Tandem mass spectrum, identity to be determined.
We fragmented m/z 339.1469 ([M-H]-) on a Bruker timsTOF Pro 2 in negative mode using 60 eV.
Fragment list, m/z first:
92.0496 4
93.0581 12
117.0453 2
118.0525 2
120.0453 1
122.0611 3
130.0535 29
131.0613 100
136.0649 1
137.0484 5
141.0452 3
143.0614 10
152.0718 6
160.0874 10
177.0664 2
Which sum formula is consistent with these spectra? C18H20N4O3. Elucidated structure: COC(=O)c1c(C)[nH]c(C(=O)NCCc2nc3ccccc3[nH]2)c1C.
